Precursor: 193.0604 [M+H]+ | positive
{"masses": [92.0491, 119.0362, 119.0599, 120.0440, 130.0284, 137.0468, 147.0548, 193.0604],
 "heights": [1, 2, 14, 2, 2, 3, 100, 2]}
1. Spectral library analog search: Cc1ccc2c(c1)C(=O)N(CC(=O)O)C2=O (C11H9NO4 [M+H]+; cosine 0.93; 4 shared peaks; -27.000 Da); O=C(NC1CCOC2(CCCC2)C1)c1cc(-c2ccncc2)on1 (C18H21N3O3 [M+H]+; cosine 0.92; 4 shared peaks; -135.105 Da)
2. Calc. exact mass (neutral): 192.0535
3. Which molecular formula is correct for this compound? C9H8N2O3
4. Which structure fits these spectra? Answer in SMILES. O=C(O)Cn1[nH]c2ccccc2c1=O
5. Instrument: Orbitrap ID-X
6. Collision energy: NCE 30
